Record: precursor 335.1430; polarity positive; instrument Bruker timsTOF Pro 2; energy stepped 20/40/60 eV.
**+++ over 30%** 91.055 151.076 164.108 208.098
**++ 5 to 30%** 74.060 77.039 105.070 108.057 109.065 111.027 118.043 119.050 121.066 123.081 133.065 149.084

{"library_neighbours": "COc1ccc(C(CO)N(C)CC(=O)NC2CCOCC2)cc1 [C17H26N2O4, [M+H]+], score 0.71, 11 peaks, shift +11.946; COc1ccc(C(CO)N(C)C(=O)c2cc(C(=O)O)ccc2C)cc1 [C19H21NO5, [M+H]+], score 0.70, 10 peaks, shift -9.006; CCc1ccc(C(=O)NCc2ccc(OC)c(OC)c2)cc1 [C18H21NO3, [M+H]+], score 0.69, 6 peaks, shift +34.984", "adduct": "[M+H]+", "candidate_formulas": "C9H24ClFN6O2S (+1.0 ppm), C17H22N2O3S (+1.8 ppm), C14H26ClF3OS (+3.7 ppm), C8H21F2N6O4P (+8.2 ppm); 63 CHNOPSFCl formulas within 10 ppm", "formula": "C17H22N2O3S", "fragments": "208.098 C11H14NO3+, 164.108 C10H14NO+, 151.076 C9H11O2+, 111.027 C6H7S+, 91.055 C7H7+", "diagnostic_ions": "91.055 = benzyl/tropylium", "groups": "alcohol, methoxy, urea, benzene ring, thiophene", "smiles": "COc1ccc(C(CO)N(C)C(=O)NCc2ccc(C)s2)cc1", "name": "1-[2-hydroxy-1-(4-methoxyphenyl)ethyl]-1-methyl-3-[(5-methylthiophen-2-yl)methyl]urea"}
